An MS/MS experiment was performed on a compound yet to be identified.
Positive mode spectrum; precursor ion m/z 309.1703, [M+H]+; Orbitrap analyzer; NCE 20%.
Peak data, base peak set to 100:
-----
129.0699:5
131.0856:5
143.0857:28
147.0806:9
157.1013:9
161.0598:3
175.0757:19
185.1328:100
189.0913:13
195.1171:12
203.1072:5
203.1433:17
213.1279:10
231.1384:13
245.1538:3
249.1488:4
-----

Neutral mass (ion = [M+H]+): 309.1703 - 1.0073 = 308.1630 Da.
Got 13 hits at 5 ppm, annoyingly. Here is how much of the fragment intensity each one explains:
C8H18F2N10O -0.9 ppm, 66%
C17H24O5 +2.1 ppm, 91%
C18H20N4O -2.2 ppm, 76%
For C17H24O5, m/z 175.0757 corresponds to C11H11O2+; C18H20N4O offers no such fragment.
Given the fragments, C17H24O5 is the most plausible formula (+2.1 ppm; RDBE 6).
Proposed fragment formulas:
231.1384 C15H19O2+, loss of C2H6O3
213.1279 C15H17O+, loss of C2H8O4
203.1433 C14H19O+, loss of C3H6O4
195.1171 C15H15+, loss of C2H10O5
189.0913 C12H13O2+, loss of C5H12O3
185.1328 C14H17+, loss of C3H8O5
175.0757 C11H11O2+, loss of C6H14O3
157.1013 C12H13+, loss of C5H12O5
143.0857 C11H11+, loss of C6H14O5
Taken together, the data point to Inulicin (C17H24O5; C=C1C(=O)OC2CC(C)=C(C(C)CCCOC(C)=O)C(O)C12).
Pathway, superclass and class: Terpenoids; Sesquiterpenoids; Germacrane sesquiterpenoids
Which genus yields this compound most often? Pentanema
